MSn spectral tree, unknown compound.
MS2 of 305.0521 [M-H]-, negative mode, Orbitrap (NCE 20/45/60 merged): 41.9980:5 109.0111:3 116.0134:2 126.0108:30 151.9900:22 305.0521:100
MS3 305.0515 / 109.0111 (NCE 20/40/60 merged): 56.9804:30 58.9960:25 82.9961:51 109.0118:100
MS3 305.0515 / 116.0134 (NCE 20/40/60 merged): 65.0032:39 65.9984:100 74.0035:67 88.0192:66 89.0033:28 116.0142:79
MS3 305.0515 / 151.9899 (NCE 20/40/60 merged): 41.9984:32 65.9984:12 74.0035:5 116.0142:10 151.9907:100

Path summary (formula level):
C15H14ClN2OS-, minus C9H9ClN2O gives C6H5S-
C15H14ClN2OS-, minus C8H12ClNS gives C7H2NO-
C15H14ClN2OS-, minus C8H11NS gives C7H3ClNO-
Question: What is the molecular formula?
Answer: C15H15ClN2OS
Question: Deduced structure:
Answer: O=C(Nc1cccc(Cl)c1)N1CCC(c2ccsc2)C1
